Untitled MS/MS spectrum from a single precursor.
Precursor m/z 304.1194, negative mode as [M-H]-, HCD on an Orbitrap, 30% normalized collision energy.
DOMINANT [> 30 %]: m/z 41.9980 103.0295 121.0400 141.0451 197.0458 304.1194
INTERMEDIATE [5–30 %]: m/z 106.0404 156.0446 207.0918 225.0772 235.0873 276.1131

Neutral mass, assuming [M-H]-: 304.1194 + 1.0073 = 305.1267 Da.
Candidates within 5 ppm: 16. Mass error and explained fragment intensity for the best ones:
C9H19N7O3S -1.1 ppm, 53%
C17H15N5O -3.2 ppm, 96%
C10H20N5O4P +4.5 ppm, 60%
Most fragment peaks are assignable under C17H15N5O, so it is kept (-3.2 ppm, RDBE 13).
Peak-by-peak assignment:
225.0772 C12H9N4O-, loss of C5H5N
197.0458 C10H5N4O-, loss of C7H9N
141.0451 C9H5N2-, loss of C8H9N3O
121.0400 C6H5N2O-, loss of C11H9N3
106.0404 C5H4N3-, loss of C12H10N2O
103.0295 C6H3N2-, loss of C11H11N3O
41.9980 CNO-, loss of C16H14N4; cyanate
So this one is N'-[(4-methyl-1-phenyl-1H-pyrazol-3-yl)methylene]isonicotinohydrazide, C17H15N5O, with SMILES n1ccc(C(=O)NN=Cc2nn(-c3ccccc3)cc2C)cc1.
